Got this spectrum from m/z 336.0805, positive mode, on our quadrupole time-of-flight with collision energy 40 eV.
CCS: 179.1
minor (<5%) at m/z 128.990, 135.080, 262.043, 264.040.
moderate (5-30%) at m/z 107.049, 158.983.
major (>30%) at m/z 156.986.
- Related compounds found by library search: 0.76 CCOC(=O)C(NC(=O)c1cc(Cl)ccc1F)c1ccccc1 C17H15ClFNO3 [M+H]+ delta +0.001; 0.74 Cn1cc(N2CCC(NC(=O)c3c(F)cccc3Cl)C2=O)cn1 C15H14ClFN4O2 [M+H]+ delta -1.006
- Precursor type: [M+H]+
- How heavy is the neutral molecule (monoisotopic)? 335.0724
- Formula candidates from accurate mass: C11H18F4NO2PS (+0.1 ppm), C17H15ClFNO3 (+2.3 ppm), C20H14ClNO2 (+5.7 ppm), C15H15Cl2N5 (+8.3 ppm), C8H19Cl2N5O5 (-9.3 ppm); 89 CHNOPSFCl formulas within 10 ppm
- Neutral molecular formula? C17H15ClFNO3
- Label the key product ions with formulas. 262.043 C14H10ClFNO+, 156.986 C7H3ClFO+
- Can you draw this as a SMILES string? CC(Cc1ccc(NC(=O)c2ccc(Cl)cc2F)cc1)C(=O)O
